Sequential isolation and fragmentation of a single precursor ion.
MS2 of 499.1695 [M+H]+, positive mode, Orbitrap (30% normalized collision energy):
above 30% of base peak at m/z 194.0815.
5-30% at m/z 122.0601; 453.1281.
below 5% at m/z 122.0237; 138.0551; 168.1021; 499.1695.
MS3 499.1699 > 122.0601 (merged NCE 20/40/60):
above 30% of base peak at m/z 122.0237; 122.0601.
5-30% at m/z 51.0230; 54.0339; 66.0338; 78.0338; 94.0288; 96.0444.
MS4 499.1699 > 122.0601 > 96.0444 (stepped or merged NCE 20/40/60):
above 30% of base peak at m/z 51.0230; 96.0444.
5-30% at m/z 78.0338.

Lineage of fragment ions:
C24H22F3N6O3+ -(C17H14F3N5O2)-> C7H8NO+ -(C2H2)-> C5H6NO+
1. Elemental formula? C24H21F3N6O3
2. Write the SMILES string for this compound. CCOCCn1cc(C(=O)Nc2ccc(-n3nc(-c4cccnc4)cc3C(F)(F)F)cn2)ccc1=O
